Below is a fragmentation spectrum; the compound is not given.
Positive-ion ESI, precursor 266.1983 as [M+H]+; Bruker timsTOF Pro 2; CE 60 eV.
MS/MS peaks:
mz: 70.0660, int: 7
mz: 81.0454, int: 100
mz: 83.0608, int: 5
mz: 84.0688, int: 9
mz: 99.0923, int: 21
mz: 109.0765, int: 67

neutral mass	265.1903
precursor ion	C13H24N5O+
fragments	109.0765 C6H9N2+; 99.0923 C5H11N2+; 84.0688 C4H8N2+; 83.0608 C4H7N2+; 81.0454 C4H5N2+; 70.0660 C4H8N+
formula	C13H23N5O
rdbe	5
groups	tertiary amine, urea, piperazine, imidazole
smiles	CCNC(=O)N1CCN(Cc2nccn2CC)CC1
name	N-ethyl-4-[(1-ethyl-1H-imidazol-2-yl)methyl]piperazine-1-carboxamide
